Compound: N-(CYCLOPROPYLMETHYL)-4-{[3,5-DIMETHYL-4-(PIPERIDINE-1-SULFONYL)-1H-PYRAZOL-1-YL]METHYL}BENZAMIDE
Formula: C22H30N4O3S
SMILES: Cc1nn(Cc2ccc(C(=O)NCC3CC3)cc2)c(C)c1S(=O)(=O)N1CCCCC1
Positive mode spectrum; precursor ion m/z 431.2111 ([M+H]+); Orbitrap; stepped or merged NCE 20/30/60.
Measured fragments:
# LARGE (over 30%)
91.0540 [C7H7+]	188.1068 [C12H14NO+]	431.2110 [C22H31N4O3S+]
# MEDIUM (5 to 30%)
105.0697	118.0412 [C8H6O+]	160.1120 [C11H14N+]	170.0965 [C12H12N+]	266.1651 [C17H20N3+]
